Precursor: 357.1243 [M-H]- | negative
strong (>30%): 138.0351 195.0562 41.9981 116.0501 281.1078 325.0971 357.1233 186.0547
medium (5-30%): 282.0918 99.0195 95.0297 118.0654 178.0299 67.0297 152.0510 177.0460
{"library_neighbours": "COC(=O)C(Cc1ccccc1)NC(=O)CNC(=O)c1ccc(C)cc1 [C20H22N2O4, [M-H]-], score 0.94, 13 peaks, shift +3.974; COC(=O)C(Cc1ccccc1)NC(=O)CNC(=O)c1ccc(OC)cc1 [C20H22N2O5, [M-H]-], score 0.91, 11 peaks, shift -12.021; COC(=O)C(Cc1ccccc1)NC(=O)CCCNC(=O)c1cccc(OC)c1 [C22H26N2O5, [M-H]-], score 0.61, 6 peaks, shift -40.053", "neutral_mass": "358.1329", "formula": "C19H19FN2O4", "fragments": "325.0971 C18H14FN2O3-, 281.1078 C17H14FN2O-, 186.0547 C11H8NO2-, 116.0501 C8H6N-, 41.9981 CNO-", "diagnostic_ions": "41.9981 = cyanate", "smiles": "c1cc(F)ccc1C(=O)NCC(=O)NC(Cc1ccccc1)C(=O)OC", "instrument": "Orbitrap ID-X, MSn scans merged into one pseudo-MS2", "collision_energy": "stepped or merged NCE 15/20/40/60"}
